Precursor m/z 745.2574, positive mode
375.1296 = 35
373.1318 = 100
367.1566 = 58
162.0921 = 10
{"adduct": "[2M+H]+", "formula": "C20H21ClN2O3", "smiles": "CCNC(=O)c1ccc(CNC(=O)Cc2cc(Cl)cc3c2OCC3)cc1", "instrument": "Bruker timsTOF Pro 2", "collision_energy": "20 eV", "ccs": "259.8"}
